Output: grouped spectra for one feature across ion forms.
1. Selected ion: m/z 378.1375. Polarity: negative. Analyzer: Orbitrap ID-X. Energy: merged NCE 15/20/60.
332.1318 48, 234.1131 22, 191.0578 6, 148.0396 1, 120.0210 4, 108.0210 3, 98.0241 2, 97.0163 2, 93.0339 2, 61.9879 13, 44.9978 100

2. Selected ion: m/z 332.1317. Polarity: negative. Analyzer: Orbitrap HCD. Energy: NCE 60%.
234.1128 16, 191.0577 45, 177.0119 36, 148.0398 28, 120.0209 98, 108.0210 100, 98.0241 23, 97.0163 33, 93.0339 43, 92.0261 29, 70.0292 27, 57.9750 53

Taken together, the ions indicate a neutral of 333.1393 from 378.1375 as [M+HCOO]-; 333.1390 from 332.1317 as [M-H]-.
What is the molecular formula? C18H23NO3S. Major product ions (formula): from the [M+HCOO]- precursor, 332.1318 C18H22NO3S-; 234.1131 C13H16NO3-; 191.0578 C10H9NO3-; 120.0210 C7H4O2-. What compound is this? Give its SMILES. c1(CC(C)(O)CNC(=O)c2ccc(OC(C)C)cc2)ccsc1.
